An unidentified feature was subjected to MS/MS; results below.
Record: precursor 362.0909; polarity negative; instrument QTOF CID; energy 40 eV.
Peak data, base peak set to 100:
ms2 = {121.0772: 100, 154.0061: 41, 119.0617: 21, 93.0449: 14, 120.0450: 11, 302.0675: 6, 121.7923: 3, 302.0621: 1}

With [M-H]- as the ion type, we get M = 362.0909 + 1.0073 = 363.0982.
110 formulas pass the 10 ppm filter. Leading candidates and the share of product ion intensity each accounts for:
C16H18N3O5P -0.6 ppm, 98%
C17H18ClN3O4 -1.1 ppm, 98%
C18H13N5O4 +3.9 ppm, 98%
Fragment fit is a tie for C17H18ClN3O4 and C18H13N5O4. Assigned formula C17H18ClN3O4 (-1.1 ppm, RDBE 10).
MS2 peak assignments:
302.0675 C15H13ClN3O2-, loss of C2H4O2
154.0061 C7H5ClNO-, loss of C10H12N2O3
121.0772 C7H9N2-, loss of C10H8ClNO4
120.0450 C7H6NO-, loss of C10H11ClN2O3
119.0617 C7H7N2-, loss of C10H10ClNO4
93.0449 C5H5N2-, loss of C12H12ClNO4
Substructure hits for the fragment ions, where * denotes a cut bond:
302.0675 *Oc1ccc(C(*)NC(=O)c2cnn3c2CCCC3)cc1Cl
121.0772 *c1cnn2c1CCCC2
119.0617 *c1cnn2c1CCCC2
Output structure c12c(C(=O)NC(C(=O)O)c3ccc(OC)c(Cl)c3)cnn1CCCC2, formula C17H18ClN3O4.
